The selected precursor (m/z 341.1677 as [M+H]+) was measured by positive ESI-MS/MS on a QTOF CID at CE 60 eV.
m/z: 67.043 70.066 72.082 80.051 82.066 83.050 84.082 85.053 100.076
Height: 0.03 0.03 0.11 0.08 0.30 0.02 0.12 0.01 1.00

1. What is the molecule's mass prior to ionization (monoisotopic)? 340.1598
2. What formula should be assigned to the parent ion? C17H23F2N2O3+
3. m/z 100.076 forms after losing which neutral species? C12H13F2NO2
4. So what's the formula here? C17H22F2N2O3
5. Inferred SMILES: CC1OCCNC1C(=O)N1CCC(Oc2ccc(F)cc2F)CC1
